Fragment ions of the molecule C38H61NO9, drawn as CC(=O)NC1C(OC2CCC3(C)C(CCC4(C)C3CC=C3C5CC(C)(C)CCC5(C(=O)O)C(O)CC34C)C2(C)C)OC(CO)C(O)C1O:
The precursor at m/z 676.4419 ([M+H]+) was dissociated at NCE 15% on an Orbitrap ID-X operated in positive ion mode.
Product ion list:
168.066/3  186.076/8  204.087/100  222.098/44  455.353/2
